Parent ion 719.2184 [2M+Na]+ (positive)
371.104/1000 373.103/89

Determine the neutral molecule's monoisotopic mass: 348.1144. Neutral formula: C17H20N2O4S. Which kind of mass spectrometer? Bruker timsTOF Pro 2. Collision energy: 20 eV. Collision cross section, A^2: 254.2.
